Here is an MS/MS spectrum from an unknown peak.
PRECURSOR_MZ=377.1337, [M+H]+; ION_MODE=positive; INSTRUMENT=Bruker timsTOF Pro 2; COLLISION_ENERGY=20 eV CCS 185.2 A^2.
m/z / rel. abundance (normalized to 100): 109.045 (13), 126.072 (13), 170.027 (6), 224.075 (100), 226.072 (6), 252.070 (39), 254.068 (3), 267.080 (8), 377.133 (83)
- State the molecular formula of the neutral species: C19H21FN2O3S
- SMILES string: C1CCN(S(=O)(=O)c2ccccc2)CC1C(=O)NCc1cccc(F)c1
